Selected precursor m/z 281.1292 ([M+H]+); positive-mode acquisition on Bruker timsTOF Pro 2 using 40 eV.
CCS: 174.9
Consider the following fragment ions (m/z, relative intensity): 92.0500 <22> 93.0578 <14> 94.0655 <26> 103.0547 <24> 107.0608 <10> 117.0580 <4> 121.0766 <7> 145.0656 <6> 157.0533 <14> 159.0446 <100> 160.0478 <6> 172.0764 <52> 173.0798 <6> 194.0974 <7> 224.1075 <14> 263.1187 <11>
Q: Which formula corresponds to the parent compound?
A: C17H16N2O2
Q: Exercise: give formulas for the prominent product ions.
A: 172.0764 C11H10NO+; 159.0446 C10H7O2+; 103.0547 C8H7+; 94.0655 C6H8N+; 92.0500 C6H6N+
Q: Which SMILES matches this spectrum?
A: Cc1ccc2oc(C(=O)N(C)Cc3cccnc3)cc2c1
